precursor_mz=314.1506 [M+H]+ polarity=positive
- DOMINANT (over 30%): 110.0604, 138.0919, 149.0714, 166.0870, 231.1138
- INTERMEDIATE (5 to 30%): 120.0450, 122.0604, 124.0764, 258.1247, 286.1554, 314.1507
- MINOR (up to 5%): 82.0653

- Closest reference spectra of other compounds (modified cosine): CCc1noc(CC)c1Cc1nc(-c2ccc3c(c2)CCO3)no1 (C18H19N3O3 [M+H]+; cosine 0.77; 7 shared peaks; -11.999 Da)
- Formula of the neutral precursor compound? C17H19N3O3
- Which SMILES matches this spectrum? CCc1noc(CC)c1Cc1nc(-c2ccccc2OC)no1
- MS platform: Bruker timsTOF Pro 2
- CE: 20 eV
- CCS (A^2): 170.2
